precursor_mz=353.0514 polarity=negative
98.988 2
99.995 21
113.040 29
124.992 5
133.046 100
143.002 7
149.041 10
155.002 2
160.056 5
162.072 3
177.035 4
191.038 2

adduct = [M-H]-
candidate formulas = C9H13ClF2N8OS (-0.8 ppm), C16H13ClF2N2O3 (+1.1 ppm), C15H13F2N2O4P (+1.6 ppm), C10H15ClN4O8 (+2.4 ppm), C12H17ClF5O2P (+3.4 ppm); 146 CHNOPSFCl formulas within 10 ppm
formula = C16H13ClF2N2O3
fragments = 149.041 C9H6FO-, 133.046 C9H6F-, 99.995 C4H3ClN-
smiles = O=C(O)C1CN(C(=O)c2cc(Cl)c[nH]2)CC1c1ccc(F)cc1F
name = (3R,4S)-1-(4-chloro-1H-pyrrole-2-carbonyl)-4-(2,4-difluorophenyl)pyrrolidine-3-carboxylic acid
instrument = Bruker timsTOF Pro 2
collision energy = 60 eV
ccs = 176.4
